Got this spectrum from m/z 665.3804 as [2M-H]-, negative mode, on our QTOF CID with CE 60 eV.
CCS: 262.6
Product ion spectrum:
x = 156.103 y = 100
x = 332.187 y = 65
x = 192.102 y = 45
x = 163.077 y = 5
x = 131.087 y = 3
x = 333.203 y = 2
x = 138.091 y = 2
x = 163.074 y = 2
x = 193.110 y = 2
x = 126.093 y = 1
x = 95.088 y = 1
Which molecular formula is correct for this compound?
C19H27NO4
Structure, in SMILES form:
C(NC(=O)CCC1CCOCC1)C(Cc1cccc(C)c1)C(=O)O
Annotated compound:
2-[(3-methylphenyl)methyl]-3-[3-(oxan-4-yl)propanamido]propanoic acid
